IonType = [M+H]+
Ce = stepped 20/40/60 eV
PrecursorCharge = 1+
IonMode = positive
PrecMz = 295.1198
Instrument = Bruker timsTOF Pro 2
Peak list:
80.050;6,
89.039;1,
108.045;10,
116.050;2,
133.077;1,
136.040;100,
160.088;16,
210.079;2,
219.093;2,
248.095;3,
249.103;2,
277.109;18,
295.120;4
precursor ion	C16H15N4O2+
fragments	277.109 C16H13N4O+; 160.088 C9H10N3+; 136.040 C7H6NO2+; 108.045 C6H6NO+; 80.050 C5H6N+
formula	C16H14N4O2
groups	amide; benzene ring; pyridine; pyrazole
smiles	C(=O)(Nc1ccc(-c2cc[nH]n2)cc1)c1ccc(C)[nH]c1=O
name	6-methyl-2-oxo-N-[4-(1H-pyrazol-3-yl)phenyl]-1,2-dihydropyridine-3-carboxamide
